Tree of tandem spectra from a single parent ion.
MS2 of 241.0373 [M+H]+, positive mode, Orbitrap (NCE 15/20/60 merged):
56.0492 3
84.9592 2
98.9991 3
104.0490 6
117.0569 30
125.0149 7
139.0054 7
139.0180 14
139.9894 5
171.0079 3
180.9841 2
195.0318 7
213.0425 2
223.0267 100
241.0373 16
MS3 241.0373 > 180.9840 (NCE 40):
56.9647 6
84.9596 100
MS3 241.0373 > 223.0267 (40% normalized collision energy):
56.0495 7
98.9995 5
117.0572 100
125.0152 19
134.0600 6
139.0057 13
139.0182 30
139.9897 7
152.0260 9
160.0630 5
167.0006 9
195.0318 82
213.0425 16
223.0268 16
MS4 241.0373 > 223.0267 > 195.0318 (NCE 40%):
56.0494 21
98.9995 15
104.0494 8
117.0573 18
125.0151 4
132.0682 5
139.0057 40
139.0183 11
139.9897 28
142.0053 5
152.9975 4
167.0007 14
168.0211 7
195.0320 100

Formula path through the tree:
C10H10ClN2O3+ -(H2O)-> C10H8ClN2O2+ -(CO)-> C9H8ClN2O+
Formula: C10H9ClN2O3
Smiles: O=C(O)c1cc(N2CCNC2=O)ccc1Cl
